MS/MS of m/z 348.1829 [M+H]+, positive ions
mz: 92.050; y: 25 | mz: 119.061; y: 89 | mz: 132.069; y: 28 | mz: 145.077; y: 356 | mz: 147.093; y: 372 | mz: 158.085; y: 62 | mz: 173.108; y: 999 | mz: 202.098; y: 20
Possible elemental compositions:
C20H21N5O (+2.9 ppm), C15H27FN3O3P (-5.1 ppm), C18H31Cl2NO (-7.6 ppm), C13H26N5O4P (+9.7 ppm); 38 CHNOPSFCl formulas within 10 ppm
Predicted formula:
C20H21N5O
SMILES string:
CCn1c(C(C)NCC(=O)Nc2ccc(C#N)cc2)nc2ccccc21
Which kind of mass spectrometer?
Bruker timsTOF Pro 2
CE:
40 eV
Collision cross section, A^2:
192.5
